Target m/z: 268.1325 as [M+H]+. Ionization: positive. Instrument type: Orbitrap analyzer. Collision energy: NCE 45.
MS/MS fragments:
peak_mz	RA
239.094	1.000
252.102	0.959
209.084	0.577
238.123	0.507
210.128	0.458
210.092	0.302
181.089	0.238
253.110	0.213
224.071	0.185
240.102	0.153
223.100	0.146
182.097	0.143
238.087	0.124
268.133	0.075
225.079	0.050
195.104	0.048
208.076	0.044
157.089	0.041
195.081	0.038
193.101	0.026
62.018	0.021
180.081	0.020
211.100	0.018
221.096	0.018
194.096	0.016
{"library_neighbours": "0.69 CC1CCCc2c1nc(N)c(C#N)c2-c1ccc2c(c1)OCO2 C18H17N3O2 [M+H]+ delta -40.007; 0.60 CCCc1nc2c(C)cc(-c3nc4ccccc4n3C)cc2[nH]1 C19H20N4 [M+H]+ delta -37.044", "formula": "C17H17NO2", "fragments": "252.102 C16H14NO2+; 239.094 C15H13NO2+; 209.084 C14H11NO+", "smiles": "CCc1cccc2c1N(C)Cc1cc3c(cc1-2)OCO3", "name": "HLY78"}
